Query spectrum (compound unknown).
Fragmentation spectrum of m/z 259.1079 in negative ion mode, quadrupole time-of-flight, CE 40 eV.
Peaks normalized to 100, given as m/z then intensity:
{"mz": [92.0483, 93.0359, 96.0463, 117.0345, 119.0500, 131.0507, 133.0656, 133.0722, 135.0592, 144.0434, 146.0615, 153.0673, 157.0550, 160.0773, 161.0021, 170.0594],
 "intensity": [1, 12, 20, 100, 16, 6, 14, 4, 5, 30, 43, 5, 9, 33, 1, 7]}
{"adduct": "[M-H]-", "formula": "C14H16N2O3", "name": "N-[(1-benzofuran-2-yl)methyl]-4-hydroxypyrrolidine-2-carboxamide", "smiles": "O=C(NCc1cc2ccccc2o1)C1CC(O)CN1"}
